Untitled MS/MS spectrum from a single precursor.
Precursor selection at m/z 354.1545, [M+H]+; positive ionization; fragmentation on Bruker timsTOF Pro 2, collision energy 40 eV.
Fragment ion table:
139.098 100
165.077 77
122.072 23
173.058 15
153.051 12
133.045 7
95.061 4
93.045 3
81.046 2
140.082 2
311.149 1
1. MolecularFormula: C16H18F3N5O
2. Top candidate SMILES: CN(C)c1ccnc(NC(=O)NCc2ccccc2CC(F)(F)F)n1
